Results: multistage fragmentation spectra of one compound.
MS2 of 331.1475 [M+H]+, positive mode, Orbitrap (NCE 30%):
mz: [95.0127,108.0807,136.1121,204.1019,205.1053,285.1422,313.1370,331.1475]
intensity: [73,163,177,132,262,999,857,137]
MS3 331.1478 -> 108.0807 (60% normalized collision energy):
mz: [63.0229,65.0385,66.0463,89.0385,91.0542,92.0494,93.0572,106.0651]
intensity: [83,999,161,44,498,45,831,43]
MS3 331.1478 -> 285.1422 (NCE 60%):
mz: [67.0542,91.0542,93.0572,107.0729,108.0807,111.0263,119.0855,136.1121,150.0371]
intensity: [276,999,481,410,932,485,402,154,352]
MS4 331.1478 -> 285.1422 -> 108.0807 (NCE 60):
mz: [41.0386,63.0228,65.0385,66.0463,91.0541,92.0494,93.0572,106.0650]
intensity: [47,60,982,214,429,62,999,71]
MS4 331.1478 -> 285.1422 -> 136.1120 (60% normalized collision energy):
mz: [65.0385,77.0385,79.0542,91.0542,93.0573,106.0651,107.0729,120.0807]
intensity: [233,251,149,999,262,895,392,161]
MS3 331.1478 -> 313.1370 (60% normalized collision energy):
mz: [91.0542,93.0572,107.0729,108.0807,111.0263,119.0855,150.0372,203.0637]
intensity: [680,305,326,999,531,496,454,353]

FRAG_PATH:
C18H23N2O2S+ -(C11H13NO2S)-> C7H10N+
C18H23N2O2S+ -(CH2O2)-> C17H21N2S+ -(C10H11NS)-> C7H10N+
C18H23N2O2S+ -(H2O)-> C18H21N2OS+
formula	C18H22N2O2S
class	Benzene and substituted derivatives / Aniline and substituted anilines
smiles	CCCC1CC(C)(c2csc(Nc3ccc(C)cc3)n2)OC1=O
name	5-Methyl-3-propyl-5-(2-p-tolylamino-thiazol-4-yl)-dihydro-furan-2-one
